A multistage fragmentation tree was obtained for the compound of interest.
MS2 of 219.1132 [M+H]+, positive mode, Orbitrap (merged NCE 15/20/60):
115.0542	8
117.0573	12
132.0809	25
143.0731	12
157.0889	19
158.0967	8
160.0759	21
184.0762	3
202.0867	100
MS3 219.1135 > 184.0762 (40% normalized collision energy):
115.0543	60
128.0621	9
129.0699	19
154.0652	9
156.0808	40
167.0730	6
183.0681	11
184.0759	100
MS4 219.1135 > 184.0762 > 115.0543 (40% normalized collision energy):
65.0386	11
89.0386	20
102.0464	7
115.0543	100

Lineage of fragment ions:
C12H15N2O2+ -(H5NO)-> C12H10NO+ -(C3H3NO)-> C9H7+
FORMULA: C12H14N2O2
SMILES: Cn1cc(CC(N)C(=O)O)c2ccccc21
NAME: 1-Methyl-L-tryptophan
REPORTED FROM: Aspergillus fumigatus
